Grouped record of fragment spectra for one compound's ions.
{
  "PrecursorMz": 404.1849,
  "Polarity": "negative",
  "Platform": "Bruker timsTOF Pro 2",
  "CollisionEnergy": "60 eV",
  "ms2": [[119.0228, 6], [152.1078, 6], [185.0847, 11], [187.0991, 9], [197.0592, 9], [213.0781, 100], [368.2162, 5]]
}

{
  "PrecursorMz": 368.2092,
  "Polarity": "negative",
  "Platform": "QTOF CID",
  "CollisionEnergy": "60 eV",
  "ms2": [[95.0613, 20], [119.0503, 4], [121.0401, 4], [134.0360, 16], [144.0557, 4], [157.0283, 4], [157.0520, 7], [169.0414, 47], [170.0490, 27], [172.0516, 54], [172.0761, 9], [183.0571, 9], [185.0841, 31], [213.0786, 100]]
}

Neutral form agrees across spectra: 369.2155 from 404.1849 as [M+Cl]-; 369.2165 from 368.2092 as [M-H]-.
Empirical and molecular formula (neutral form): C20H27N5O2. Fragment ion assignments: from the [M-H]- precursor, 213.0786 C11H9N4O-, 185.0841 C10H9N4-, 183.0571 C11H7N2O-, 134.0360 C6H4N3O-, 95.0613 C5H7N2-. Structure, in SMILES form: Cc1cc(C)n(-c2ccc(NC(=O)N3CCCC4(CCOCC4)C3)cn2)n1. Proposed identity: N-[6-(3,5-dimethyl-1H-pyrazol-1-yl)pyridin-3-yl]-9-oxa-2-azaspiro[5.5]undecane-2-carboxamide.
